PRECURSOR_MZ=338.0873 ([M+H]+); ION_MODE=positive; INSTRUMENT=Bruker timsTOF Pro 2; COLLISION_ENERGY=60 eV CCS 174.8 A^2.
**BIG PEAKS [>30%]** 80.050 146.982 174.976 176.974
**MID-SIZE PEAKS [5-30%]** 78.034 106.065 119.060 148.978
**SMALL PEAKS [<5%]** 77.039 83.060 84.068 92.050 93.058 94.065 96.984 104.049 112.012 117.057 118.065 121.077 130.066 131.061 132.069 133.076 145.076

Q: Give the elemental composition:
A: C16H14ClF2N3O
Q: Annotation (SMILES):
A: O=C(c1cc(F)c(Cl)cc1F)N1CCNC(c2cccnc2)C1
